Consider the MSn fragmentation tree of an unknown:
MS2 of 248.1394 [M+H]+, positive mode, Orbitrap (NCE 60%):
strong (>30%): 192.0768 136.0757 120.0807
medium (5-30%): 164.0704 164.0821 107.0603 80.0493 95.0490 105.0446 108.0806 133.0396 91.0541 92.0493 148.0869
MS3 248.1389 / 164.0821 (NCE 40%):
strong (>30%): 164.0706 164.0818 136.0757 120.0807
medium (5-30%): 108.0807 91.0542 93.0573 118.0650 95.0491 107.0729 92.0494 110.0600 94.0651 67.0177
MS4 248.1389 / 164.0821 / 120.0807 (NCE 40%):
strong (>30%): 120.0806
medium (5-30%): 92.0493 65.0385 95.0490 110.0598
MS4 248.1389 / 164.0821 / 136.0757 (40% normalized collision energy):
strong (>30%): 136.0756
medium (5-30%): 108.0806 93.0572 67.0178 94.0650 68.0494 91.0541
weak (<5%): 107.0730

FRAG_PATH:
C13H18N3O2+, minus C5H8O gives C8H10N3O+, minus N2O gives C8H10N+
C13H18N3O2+, minus C5H8O gives C8H10N3O+, minus N2 gives C8H10NO+
Q: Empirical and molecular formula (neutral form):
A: C13H17N3O2
Q: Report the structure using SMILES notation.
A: Cc1cc(C(=O)O)c2c(C)nn(C(C)(C)C)c2n1
